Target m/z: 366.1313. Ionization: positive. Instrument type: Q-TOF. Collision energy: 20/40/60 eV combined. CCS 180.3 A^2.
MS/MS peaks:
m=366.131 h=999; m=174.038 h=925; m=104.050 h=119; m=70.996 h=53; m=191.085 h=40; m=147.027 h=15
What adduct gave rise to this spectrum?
[M+H]+
Going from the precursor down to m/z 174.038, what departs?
C7H16N2O2S
Based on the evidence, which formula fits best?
C17H23N3O2S2
Connectivity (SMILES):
CS(=O)(=O)NCC1CCCN(Cc2csc(-c3ccccc3)n2)C1
